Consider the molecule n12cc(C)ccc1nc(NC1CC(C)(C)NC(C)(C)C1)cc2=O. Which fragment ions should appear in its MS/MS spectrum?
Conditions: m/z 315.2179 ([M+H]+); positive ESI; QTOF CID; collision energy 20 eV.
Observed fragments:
mz;Abundance
140.1440;72
176.0825;39
202.0982;28
242.1300;5
315.2183;100
Collision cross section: 177.0
